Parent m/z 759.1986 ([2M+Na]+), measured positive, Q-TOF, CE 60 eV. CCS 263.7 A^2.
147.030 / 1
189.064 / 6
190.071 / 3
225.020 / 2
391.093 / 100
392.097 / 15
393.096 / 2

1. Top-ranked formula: C16H20N2O6S
2. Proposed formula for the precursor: C32H40N4NaO12S2+
3. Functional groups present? amide, methoxy, sulfonamide, benzene ring, furan
4. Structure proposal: COc1cccc(OC)c1S(=O)(=O)N(C)CC(=O)NCc1ccco1
